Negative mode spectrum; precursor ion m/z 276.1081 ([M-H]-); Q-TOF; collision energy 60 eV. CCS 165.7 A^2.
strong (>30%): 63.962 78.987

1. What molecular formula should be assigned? C12H20FNO3S
2. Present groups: amide, sulfone
3. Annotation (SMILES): S(=O)(=O)(CC(=O)NC1CC(CF)C1)C1CCCC1
4. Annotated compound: 2-(cyclopentanesulfonyl)-N-[(1r,3r)-3-(fluoromethyl)cyclobutyl]acetamide
